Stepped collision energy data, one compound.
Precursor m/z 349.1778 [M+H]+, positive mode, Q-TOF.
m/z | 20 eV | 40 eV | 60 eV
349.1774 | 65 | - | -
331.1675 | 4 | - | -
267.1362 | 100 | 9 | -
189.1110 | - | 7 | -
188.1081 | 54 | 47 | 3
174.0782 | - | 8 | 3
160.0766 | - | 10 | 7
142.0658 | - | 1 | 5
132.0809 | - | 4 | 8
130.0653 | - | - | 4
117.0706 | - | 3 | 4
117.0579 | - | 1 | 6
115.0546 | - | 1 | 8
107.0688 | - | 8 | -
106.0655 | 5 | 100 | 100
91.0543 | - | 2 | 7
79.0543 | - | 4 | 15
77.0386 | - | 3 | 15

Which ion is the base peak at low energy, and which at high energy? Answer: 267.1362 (C14H15N6+) and 106.0655 (C7H8N+), respectively.
Identify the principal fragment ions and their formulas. 267.1362 C14H15N6+, 188.1081 C12H14NO+, 106.0655 C7H8N+, 79.0543 C6H7+, 77.0386 C6H5+
Q: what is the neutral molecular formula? C19H20N6O
Compound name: N-[3-({[6-(1H-pyrazol-1-yl)pyrazin-2-yl]amino}methyl)phenyl]cyclobutanecarboxamide
What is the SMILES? O=C(Nc1cccc(CNc2cncc(-n3cccn3)n2)c1)C1CCC1
